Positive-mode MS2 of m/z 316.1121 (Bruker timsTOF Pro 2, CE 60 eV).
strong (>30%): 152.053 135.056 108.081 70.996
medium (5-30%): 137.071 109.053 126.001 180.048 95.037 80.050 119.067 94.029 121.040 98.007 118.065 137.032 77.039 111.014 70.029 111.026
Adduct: [M+H]+
Formula: C16H17N3O2S
Smiles: c1(CC2CC2)nc(C)c(C(=O)N2CCOc3ccncc32)s1
